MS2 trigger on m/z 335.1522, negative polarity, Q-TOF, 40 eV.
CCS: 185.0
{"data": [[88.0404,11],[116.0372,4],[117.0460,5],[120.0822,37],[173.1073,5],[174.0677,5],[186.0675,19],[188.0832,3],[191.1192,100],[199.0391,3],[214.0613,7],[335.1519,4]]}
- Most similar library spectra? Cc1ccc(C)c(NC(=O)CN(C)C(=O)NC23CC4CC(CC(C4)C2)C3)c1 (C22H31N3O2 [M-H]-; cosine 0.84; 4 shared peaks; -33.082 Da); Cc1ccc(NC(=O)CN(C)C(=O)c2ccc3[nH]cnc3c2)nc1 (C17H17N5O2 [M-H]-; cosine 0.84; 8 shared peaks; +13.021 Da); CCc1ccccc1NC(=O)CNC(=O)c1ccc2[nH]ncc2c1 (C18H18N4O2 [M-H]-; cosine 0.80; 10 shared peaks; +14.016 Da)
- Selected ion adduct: [M-H]-
- Neutral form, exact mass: 336.1586
- Neutral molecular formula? C19H20N4O2
- What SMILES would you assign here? c1(CC)ccccc1NC(=O)CN(C)C(=O)c1ccc2[nH]cnc2c1
